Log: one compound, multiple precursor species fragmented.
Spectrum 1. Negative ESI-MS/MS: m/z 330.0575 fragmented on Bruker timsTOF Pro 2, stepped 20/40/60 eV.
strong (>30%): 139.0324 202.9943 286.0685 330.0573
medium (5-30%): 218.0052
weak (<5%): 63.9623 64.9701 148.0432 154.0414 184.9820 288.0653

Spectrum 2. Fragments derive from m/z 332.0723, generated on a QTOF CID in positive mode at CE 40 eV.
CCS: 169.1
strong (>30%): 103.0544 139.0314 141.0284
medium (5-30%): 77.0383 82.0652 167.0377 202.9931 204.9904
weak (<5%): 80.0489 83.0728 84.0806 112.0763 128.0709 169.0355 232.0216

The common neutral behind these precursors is 331.0648 from 330.0575 as [M-H]-; 331.0650 from 332.0723 as [M+H]+.
Best-fit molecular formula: C14H18ClNO4S. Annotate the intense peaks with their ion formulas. from the [M+H]+ precursor, 202.9931 C8H8ClO2S+, 139.0314 C8H8Cl+, 103.0544 C8H7+, 82.0652 C5H8N+, 77.0383 C6H5+. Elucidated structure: Cc1cc(S(=O)(=O)N2CCC(C(=O)O)CC2)c(C)cc1Cl. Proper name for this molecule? 1-(4-chloro-2,5-dimethylbenzenesulfonyl)piperidine-4-carboxylic acid.
